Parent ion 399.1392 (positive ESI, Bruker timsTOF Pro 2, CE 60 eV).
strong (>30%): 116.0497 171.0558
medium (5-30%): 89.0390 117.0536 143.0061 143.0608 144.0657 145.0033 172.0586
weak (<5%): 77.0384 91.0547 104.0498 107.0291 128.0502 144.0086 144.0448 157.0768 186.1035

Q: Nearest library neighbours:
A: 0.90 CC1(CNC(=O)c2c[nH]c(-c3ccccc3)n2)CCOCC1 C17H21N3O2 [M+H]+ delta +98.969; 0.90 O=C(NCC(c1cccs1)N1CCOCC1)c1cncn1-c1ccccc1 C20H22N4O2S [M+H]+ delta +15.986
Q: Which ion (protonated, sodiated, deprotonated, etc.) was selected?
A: [M+H]+
Q: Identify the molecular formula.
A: C21H20ClFN4O
Q: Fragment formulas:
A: 171.0558 C10H7N2O+; 143.0608 C9H7N2+; 116.0497 C8H6N+
Q: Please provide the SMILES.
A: O=C(c1cncn1-c1ccccc1)N1CCN(Cc2c(F)cccc2Cl)CC1
